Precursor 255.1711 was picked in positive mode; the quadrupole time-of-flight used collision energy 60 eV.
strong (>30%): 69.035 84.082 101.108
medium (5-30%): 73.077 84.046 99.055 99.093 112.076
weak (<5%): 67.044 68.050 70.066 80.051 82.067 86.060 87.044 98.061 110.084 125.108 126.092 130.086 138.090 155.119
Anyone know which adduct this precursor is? [M+H]+. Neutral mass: 254.1630. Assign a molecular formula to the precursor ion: C13H23N2O3+. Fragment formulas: 155.119 C8H15N2O+, 126.092 C7H12NO+, 112.076 C6H10NO+, 101.108 C5H13N2+, 99.093 C5H11N2+, 84.082 C5H10N+, 84.046 C4H6NO+, 69.035 C4H5O+. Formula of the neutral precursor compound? C13H22N2O3. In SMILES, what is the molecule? COCCC(=O)N1CCCN(C(=O)C2CC2)CC1.
